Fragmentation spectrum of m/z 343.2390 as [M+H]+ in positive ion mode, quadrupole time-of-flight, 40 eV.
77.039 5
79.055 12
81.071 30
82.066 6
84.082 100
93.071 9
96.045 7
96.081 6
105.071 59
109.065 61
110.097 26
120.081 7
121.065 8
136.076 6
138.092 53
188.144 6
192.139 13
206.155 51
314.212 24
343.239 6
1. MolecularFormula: C21H30N2O2
2. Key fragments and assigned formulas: 314.212 C20H28NO2+, 206.155 C13H20NO+, 138.092 C8H12NO+, 110.097 C7H12N+, 109.065 C7H9O+, 105.071 C8H9+, 84.082 C5H10N+, 81.071 C6H9+
3. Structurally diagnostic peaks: 84.082 = tetrahydropyridinium (piperidine type)
4. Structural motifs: amide; secondary amine; benzene ring; piperidine
5. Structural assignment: O=C(C1CC12CCNCC2)N1CCC(OCCc2ccccc2)CC1
